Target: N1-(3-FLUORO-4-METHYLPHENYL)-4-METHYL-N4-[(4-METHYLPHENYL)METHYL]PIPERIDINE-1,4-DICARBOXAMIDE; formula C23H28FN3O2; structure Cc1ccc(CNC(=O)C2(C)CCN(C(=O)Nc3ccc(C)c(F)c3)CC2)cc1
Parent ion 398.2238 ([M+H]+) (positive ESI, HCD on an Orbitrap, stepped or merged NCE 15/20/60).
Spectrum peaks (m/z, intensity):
56.0492;7 98.0960;44 105.0695;13 126.0910;100 273.1600;13 398.2241;9
